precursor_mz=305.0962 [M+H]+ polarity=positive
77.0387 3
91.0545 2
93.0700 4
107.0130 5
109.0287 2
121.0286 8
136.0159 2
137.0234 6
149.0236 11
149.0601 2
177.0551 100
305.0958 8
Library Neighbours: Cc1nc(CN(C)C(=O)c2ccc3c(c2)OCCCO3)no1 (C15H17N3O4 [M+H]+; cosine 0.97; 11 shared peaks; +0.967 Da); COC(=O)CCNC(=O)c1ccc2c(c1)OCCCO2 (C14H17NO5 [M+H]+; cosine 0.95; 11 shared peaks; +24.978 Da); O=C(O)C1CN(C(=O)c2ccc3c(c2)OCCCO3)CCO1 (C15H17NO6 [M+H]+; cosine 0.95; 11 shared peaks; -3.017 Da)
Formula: C15H16N2O3S
Diagnostic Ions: 77.0387 = phenyl
Smiles: Cc1csc(CNC(=O)c2ccc3c(c2)OCCCO3)n1
Name: N-[(4-methyl-1,3-thiazol-2-yl)methyl]-3,4-dihydro-2H-1,5-benzodioxepine-7-carboxamide
Instrument: Bruker timsTOF Pro 2
Collision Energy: 20/40/60 eV combined
Ccs: 173.1
